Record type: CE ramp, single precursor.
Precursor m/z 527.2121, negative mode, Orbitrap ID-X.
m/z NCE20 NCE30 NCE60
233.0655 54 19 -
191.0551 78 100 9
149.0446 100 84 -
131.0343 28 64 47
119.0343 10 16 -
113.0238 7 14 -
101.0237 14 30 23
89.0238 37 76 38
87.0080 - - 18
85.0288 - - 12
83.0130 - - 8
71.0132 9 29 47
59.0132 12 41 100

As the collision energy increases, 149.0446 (C5H9O5-) gives way to 59.0132 (C2H3O2-) as the dominant ion.
1. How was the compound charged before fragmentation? [M-H]-
2. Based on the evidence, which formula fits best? C25H36O12
3. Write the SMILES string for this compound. C1(OC(CCO)CCC=CC#CC#CC=CCO)OC(CO)C(O)C(O)C1OC1OCC(O)C(O)C1O
4. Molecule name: Coreoside b
